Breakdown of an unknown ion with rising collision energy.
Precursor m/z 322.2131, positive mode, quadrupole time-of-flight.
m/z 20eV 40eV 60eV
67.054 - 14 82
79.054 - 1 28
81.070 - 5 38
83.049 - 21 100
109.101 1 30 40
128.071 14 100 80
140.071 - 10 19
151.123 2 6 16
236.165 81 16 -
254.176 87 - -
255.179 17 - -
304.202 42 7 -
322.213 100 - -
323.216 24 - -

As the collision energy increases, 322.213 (C17H28N3O3+) gives way to 83.049 (C5H7O+) as the dominant ion.
{"adduct": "[M+H]+", "fragments": "304.202 C17H26N3O2+, 254.176 C14H24NO3+, 236.165 C14H22NO2+, 140.071 C7H10NO2+, 128.071 C6H10NO2+, 109.101 C8H13+, 83.049 C5H7O+, 81.070 C6H9+", "formula": "C17H27N3O3", "name": "rac-(2R,3R)-N-[(1-hydroxycycloheptyl)methyl]-3-[(1H-imidazol-1-yl)methyl]oxolane-2-carboxamide", "smiles": "O=C(NCC1(O)CCCCCC1)C1OCCC1Cn1ccnc1"}
